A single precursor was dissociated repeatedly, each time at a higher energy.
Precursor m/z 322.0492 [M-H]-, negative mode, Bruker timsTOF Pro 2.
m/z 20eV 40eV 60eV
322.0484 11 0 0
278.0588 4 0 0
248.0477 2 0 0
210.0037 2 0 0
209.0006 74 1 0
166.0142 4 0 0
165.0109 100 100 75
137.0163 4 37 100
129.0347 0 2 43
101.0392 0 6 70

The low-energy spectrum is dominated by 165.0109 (C9H6ClO-), the high-energy spectrum by 137.0163 (C8H6Cl-).
1. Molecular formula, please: C15H14ClNO5
2. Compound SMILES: Cc1c(C(=O)N2CCOCC2C(=O)O)oc2ccc(Cl)cc12
